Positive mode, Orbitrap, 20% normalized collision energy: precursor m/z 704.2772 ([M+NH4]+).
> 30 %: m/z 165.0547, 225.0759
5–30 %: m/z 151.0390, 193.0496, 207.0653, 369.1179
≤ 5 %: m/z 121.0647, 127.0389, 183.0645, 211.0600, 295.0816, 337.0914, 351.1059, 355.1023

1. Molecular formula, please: C31H42O17
2. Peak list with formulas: 225.0759 C11H13O5+, 207.0653 C11H11O4+, 193.0496 C10H9O4+, 165.0547 C9H9O3+, 151.0390 C8H7O3+
3. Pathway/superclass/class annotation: Terpenoids; Monoterpenoids; Secoiridoid monoterpenoids
4. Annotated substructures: ester, phenol, alcohol, methoxy, glycoside, benzene ring
5. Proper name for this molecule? Nuezhenide
6. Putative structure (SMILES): CC=C1C(OC2OC(CO)C(O)C(O)C2O)OC=C(C(=O)OC)C1CC(=O)OCC1OC(OCCc2ccc(O)cc2)C(O)C(O)C1O
7. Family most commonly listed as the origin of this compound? Oleaceae
